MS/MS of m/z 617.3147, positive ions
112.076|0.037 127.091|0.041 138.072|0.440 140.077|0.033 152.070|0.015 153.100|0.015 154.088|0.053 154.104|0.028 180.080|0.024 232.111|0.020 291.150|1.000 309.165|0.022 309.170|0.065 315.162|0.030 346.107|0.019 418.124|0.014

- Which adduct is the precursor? [2M+H]+
- MolecularFormula: C16H21FN2O3
- Compound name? N-{[3-fluoro-4-(hydroxymethyl)phenyl]methyl}-2-(7-oxoazepan-2-yl)acetamide
- What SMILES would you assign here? O=C(CC1CCCCC(=O)N1)NCc1ccc(CO)c(F)c1
- Which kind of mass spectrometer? Bruker timsTOF Pro 2
- CE: 40 eV
- Collision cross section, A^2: 224.4
